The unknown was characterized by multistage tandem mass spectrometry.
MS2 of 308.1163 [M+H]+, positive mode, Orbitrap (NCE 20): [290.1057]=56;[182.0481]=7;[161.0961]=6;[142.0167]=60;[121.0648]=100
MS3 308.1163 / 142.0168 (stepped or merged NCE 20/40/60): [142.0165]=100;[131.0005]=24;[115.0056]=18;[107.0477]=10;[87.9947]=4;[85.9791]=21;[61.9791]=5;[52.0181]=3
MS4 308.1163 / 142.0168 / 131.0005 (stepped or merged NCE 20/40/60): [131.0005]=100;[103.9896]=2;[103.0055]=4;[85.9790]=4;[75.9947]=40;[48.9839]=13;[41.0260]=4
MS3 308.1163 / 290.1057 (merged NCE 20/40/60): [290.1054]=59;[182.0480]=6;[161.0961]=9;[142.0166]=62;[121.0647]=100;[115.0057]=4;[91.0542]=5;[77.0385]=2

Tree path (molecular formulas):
C15H19ClN3O2+, minus C10H14O2 gives C5H5ClN3+
C15H19ClN3O2+, minus H2O gives C15H17ClN3O+
{"formula": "C15H18ClN3O2", "smiles": "COc1ccc(CC(C)(O)CNc2ncc(Cl)cn2)cc1", "name": "1-[(5-Chloropyrimidin-2-yl)amino]-3-(4-methoxyphenyl)-2-methylpropan-2-ol"}
